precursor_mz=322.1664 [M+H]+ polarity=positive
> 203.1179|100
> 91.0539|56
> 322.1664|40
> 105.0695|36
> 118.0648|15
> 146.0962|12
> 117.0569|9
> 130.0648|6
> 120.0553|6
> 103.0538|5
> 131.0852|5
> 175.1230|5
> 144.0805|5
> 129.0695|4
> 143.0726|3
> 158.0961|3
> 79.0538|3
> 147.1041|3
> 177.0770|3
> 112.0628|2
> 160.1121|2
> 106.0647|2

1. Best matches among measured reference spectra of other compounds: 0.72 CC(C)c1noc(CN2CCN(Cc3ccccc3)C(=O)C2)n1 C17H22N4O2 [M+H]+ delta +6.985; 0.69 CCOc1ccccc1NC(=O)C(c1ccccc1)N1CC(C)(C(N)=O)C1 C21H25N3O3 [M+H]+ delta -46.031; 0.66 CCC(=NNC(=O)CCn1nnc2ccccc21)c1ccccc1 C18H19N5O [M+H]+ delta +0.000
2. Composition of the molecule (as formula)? C18H19N5O
3. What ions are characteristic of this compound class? 91.0539 = benzyl/tropylium
4. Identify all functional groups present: amide, benzene ring
5. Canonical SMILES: CCC(Cc1ccccc1)=NNC(=O)Cn1nc2ccccc2n1
6. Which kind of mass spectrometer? Orbitrap ID-X
7. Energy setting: merged NCE 20/30/60
